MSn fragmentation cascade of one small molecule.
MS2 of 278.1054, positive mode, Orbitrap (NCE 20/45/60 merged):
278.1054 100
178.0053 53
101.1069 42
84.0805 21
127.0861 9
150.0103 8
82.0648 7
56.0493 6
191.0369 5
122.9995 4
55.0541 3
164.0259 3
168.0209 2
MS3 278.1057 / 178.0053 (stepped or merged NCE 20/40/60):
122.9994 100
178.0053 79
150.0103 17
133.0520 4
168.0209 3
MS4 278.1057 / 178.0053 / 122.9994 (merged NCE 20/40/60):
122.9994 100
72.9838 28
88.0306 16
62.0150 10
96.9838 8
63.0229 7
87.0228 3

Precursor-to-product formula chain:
C14H17ClN3O+, minus C5H12N2 gives C9H5ClNO+, minus C2HNO gives C7H4Cl+
Q: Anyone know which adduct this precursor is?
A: [M+H]+
Q: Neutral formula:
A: C14H16ClN3O
Q: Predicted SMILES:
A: O=C(NCC1CCNC1)c1cc2cc(Cl)ccc2[nH]1
